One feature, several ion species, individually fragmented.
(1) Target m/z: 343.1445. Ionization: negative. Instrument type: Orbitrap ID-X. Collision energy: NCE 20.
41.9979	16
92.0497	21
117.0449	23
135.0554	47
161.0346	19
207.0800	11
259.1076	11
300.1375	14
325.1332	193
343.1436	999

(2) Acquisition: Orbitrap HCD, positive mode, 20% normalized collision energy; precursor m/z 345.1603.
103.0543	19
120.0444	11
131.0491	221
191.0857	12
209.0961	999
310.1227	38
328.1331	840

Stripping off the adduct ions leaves 344.1518 from 343.1445 as [M-H]-, 344.1530 from 345.1603 as [M+H]+.
{"formula": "C22H20N2O2", "fragments": "from the [M+H]+ precursor, 328.1331 C22H18NO2+; 310.1227 C22H16NO+; 209.0961 C15H13O+; 131.0491 C9H7O+", "smiles": "O=C(N)c1ccccc1NC(=O)c1ccccc1CCc1ccccc1", "name": "N-(2-carbamoylphenyl)-2-phenethylbenzamide"}
